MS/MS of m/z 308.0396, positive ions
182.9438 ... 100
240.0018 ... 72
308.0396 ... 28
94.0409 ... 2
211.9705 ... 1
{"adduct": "[M+H]+", "neutral_mass": "307.0320", "formula": "C13H14BrN3O", "smiles": "O=C(NCCCn1ccnc1)c1ccccc1Br", "instrument": "Orbitrap ID-X", "collision_energy": "NCE 15/20/30/60 merged"}
